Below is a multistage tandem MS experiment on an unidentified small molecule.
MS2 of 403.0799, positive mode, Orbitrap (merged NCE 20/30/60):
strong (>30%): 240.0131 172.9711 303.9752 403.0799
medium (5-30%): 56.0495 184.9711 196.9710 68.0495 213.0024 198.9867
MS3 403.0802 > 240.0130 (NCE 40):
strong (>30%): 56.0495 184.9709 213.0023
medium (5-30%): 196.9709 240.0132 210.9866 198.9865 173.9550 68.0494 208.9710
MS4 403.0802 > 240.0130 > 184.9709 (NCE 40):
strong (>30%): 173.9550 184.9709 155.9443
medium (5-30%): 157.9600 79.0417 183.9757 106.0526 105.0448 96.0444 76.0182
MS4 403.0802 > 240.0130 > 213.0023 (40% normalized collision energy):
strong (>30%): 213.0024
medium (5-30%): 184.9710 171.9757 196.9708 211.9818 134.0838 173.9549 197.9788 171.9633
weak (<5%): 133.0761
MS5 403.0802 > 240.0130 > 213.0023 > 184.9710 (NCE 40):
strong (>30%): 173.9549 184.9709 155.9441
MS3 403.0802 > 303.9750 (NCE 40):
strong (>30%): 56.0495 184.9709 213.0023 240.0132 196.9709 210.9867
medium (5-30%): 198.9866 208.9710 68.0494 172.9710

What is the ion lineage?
C15H24BrN4O2S+ -(C6H13NO2S)-> C9H11BrN3+ -(C3H5N)-> C6H6BrN2+
C15H24BrN4O2S+ -(C6H13NO2S)-> C9H11BrN3+ -(CHN)-> C8H10BrN2+ -(C2H4)-> C6H6BrN2+
C15H24BrN4O2S+ -(C6H13N)-> C9H11BrN3O2S+
ADDUCT: [M+H]+
FORMULA: C15H23BrN4O2S
NAME: 1-(5-bromopyridin-2-yl)-4-[(4-methylpiperidin-1-yl)sulfonyl]piperazine
SMILES: C1CN(c2ccc(Br)cn2)CCN1S(=O)(=O)N1CCC(C)CC1
